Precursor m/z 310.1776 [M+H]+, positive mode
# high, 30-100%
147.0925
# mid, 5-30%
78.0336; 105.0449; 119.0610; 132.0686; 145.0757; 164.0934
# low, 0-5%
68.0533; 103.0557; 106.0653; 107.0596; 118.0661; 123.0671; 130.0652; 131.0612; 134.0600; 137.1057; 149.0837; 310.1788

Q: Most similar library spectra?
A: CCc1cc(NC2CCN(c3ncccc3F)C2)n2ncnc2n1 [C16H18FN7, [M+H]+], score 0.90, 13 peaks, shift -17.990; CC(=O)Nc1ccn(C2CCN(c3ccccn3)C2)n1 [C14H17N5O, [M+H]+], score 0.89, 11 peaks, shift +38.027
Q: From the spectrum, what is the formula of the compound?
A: C16H19N7
Q: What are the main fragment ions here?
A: 147.0925 C9H11N2+, 132.0686 C8H8N2+, 119.0610 C7H7N2+
Q: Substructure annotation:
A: pyridine, pyrrolidine, pyrimidine
Q: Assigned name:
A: N-{5-ethyl-[1,2,4]triazolo[1,5-a]pyrimidin-7-yl}-1-(pyridin-2-yl)pyrrolidin-3-amine
Q: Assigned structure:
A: CCc1cc(NC2CCN(c3ccccn3)C2)n2ncnc2n1
Q: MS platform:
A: Bruker timsTOF Pro 2
Q: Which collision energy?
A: 40 eV
Q: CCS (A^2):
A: 174.8
